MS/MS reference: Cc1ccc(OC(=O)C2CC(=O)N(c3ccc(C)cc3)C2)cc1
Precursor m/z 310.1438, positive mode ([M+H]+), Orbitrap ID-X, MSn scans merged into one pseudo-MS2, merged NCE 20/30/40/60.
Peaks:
#M/Z;Rel. Int.;Annotation
65.0385;366;C5H5+
77.0385;32;C6H5+
91.0541;459;C7H7+
92.0619;75;C7H8+
93.0697;45;C7H9+
109.0647;33;C7H9O+
117.0572;70;C8H7N+
118.0650;174;C8H8N+
120.0806;999;C8H10N+
130.0651;88;C9H8N+
131.0729;97;C9H9N+
132.0443;35;C8H6NO+
132.0807;26;C9H10N+
146.0600;58;C9H8NO+
146.0964;66;C10H12N+
174.0914;570;C11H12NO+
202.0863;52;C12H12NO2+
220.0970;48;C12H14NO3+
310.1437;624;C19H20NO3+
